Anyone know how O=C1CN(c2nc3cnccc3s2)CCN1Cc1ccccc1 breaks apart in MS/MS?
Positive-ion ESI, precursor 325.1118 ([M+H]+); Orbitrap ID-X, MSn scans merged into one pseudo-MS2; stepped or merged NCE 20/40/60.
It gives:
325.1116 : 100 | 178.0433 : 33 | 164.0276 : 58 | 150.0245 : 19 | 137.0166 : 44 | 136.0088 : 36 | 92.0368 : 28 | 78.0337 : 17
